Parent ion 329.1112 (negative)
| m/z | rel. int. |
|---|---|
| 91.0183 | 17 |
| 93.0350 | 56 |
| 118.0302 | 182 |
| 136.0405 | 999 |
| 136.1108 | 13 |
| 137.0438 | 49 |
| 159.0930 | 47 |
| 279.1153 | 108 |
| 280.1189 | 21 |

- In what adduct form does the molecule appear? [M-H]-
- Identify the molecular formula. C18H16F2N2O2
- What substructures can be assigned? amide; benzene ring; indole
- Enter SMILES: O=C(NCCc1c[nH]c2ccccc12)c1ccccc1OC(F)F
- Instrument: Bruker timsTOF Pro 2
- Collision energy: 40 eV
- Collision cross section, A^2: 170.7
